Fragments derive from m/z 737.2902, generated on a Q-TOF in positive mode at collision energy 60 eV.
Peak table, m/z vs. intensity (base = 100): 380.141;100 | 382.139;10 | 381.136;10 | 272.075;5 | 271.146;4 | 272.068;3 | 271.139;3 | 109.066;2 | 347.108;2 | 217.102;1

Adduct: [2M+Na]+
Formula: C19H23N3O2S
Name: 1-(4,5-dimethylthiophene-2-carbonyl)-N-(5-methylpyridin-2-yl)piperidine-3-carboxamide
Smiles: Cc1ccc(NC(=O)C2CCCN(C(=O)c3cc(C)c(C)s3)C2)nc1
